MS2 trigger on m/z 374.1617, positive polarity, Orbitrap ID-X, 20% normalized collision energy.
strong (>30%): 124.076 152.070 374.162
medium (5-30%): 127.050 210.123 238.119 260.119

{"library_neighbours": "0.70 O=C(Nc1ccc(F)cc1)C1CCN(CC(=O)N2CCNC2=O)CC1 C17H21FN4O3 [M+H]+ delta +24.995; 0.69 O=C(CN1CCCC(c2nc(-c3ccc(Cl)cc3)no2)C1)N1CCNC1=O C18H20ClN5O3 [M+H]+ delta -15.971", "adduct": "[M+H]+", "neutral_mass": "373.1550", "formula": "C18H20FN5O3", "fragments": "260.119 C14H15FN3O+, 152.070 C8H10NO2+, 124.076 C7H10NO+", "groups": "amide; imide; tertiary amine; urea; benzene ring; piperidine; aryl fluoride", "smiles": "O=C(CN1CCCC(c2nc(-c3ccc(F)cc3)no2)C1)N1CCNC1=O", "name": "1-(2-{3-[3-(4-fluorophenyl)-1,2,4-oxadiazol-5-yl]piperidin-1-yl}acetyl)imidazolidin-2-one"}
